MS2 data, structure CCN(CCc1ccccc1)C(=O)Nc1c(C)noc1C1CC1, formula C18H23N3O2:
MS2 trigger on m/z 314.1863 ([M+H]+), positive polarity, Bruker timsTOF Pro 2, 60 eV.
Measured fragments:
105.0702 100
77.0386 42
79.0542 38
103.0545 38
130.0655 9
91.0540 3
Ion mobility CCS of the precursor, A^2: 171.0
